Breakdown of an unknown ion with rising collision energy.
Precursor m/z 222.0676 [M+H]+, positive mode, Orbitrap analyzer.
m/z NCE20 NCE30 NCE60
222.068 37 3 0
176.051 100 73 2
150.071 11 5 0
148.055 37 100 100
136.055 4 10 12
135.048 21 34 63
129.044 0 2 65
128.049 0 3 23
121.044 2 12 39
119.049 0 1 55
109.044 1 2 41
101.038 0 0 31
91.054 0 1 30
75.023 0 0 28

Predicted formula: C10H8FN3O2. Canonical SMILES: c1cc(-n2cc(C(=O)O)nn2)c(C)cc1F.
